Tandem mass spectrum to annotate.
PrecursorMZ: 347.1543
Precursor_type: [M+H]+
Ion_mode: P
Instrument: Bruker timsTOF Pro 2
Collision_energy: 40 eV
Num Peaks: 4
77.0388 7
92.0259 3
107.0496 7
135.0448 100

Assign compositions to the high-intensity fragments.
135.0448 C8H7O2+, 107.0496 C7H7O+, 77.0388 C6H5+
What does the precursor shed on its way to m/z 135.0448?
C9H16N4S
Is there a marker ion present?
135.0448 = methylenedioxybenzyl or methoxybenzoyl, 77.0388 = phenyl
Candidate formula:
C17H22N4O2S
Calculate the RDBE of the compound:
9
Output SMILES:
CCc1nsc(N2CCCN(C(=O)c3ccc(OC)cc3)CC2)n1
